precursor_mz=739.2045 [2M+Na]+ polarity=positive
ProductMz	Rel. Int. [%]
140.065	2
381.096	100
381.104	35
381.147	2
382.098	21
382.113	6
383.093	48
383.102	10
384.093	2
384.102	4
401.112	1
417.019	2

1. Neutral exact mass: 358.1084
2. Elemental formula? C19H19ClN2O3
3. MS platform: Bruker timsTOF Pro 2
4. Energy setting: 20/40/60 eV combined
5. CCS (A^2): 271.9
